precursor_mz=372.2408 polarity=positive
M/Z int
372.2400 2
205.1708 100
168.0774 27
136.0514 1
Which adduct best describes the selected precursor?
[M+H]+
Possible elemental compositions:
C18H34N3O3P (-0.7 ppm), C15H32F3N5S (+1.3 ppm), C15H35FN3O4P (-3.8 ppm), C20H29N5O2 (+3.8 ppm), C16H35ClFN3O3 (-4.2 ppm); 28 CHNOPSFCl formulas within 10 ppm
Neutral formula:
C20H29N5O2
Product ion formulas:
205.1708 C13H21N2+; 168.0774 C7H10N3O2+
Report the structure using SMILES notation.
COCCn1ccc(NC(=O)N2CCCN(Cc3ccccc3)CC2C)n1
Library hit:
4-benzyl-N-[1-(2-methoxyethyl)-1H-pyrazol-3-yl]-2-methyl-1,4-diazepane-1-carboxamide
Instrument:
Bruker timsTOF Pro 2
Which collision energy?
20 eV
Collision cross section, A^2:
191.3
